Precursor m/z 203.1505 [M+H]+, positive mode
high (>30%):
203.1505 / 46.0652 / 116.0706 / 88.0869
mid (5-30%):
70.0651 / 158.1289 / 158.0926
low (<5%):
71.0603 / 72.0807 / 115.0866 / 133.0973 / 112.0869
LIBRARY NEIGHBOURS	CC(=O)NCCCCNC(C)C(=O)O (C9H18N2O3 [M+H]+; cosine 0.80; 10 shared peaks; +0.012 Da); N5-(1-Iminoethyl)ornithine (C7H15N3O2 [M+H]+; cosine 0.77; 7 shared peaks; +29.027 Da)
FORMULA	C8H18N4O2
PRECURSOR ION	C8H19N4O2+
FRAGMENTS	158.1289 C7H16N3O+; 158.0926 C6H12N3O2+; 116.0706 C5H10NO2+; 88.0869 C3H10N3+; 72.0807 C4H10N+; 71.0603 C3H7N2+; 70.0651 C4H8N+; 46.0652 C2H8N+
NP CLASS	Amino acids and Peptides > Small peptides
NAME	(2S)-2-amino-5-[(N,N-dimethylcarbamimidoyl)amino]pentanoic acid
SMILES	CN(C)C(N)=NCCCC(N)C(=O)O
INSTRUMENT	Orbitrap ID-X
COLLISION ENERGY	NCE 20%
